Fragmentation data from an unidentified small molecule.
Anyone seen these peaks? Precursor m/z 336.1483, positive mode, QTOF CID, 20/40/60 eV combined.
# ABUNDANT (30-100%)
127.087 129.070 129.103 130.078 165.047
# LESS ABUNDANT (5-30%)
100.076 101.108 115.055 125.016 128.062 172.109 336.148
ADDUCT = [M+H]+
FORMULA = C17H22ClN3O2
SMILES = CCN1CCN(C(=O)NC2CC(c3ccc(Cl)cc3)C2)CC1=O
